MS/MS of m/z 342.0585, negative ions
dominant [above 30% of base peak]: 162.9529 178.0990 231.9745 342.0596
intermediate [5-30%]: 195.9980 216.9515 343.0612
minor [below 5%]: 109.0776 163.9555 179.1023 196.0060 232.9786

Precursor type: [M-H]-. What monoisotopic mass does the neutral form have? 343.0654. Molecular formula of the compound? C15H16Cl2FN3O. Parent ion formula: C15H15Cl2FN3O-. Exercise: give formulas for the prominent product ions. 231.9745 C9H5Cl2FNO-; 216.9515 C8H2Cl2FNO-; 195.9980 C9H4ClFNO-; 178.0990 C9H12N3O-; 162.9529 C6H2Cl2F-. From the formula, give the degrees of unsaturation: 8. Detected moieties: nitrile, urea, benzene ring, piperidine, aryl fluoride, aryl chloride. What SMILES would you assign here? CC(NC(=O)N1CCC(C#N)CC1)c1cc(F)c(Cl)cc1Cl. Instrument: Bruker timsTOF Pro 2. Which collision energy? 20 eV. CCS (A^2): 178.9.
